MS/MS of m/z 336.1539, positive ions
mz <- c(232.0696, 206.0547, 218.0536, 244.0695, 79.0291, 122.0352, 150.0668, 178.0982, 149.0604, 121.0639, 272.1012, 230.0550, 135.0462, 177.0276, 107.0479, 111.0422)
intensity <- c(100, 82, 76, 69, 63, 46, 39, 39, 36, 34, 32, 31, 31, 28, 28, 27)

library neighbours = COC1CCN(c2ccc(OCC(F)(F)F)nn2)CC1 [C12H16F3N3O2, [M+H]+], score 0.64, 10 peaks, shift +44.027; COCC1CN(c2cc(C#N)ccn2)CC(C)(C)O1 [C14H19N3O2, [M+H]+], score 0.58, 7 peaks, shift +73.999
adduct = [M+H]+
neutral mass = 335.1457
candidate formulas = C19H26ClNS (-2.5 ppm), C14H20F3N3O3 (+2.8 ppm), C10H19F2N9S (+4.2 ppm), C12H25N5O2S2 (+4.9 ppm), C17H25N3S2 (-7.1 ppm); 44 CHNOPSFCl formulas within 10 ppm
formula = C14H20F3N3O3
precursor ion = C14H21F3N3O3+
fragments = 244.0695 C10H9F3N3O+, 232.0696 C9H9F3N3O+, 218.0536 C8H7F3N3O+, 206.0547 C7H7F3N3O+, 79.0291 C4H3N2+
smiles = COCC1CN(c2ccc(OCC(F)(F)F)nn2)CC(C)(C)O1
instrument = Bruker timsTOF Pro 2
collision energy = 60 eV
ccs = 172.1
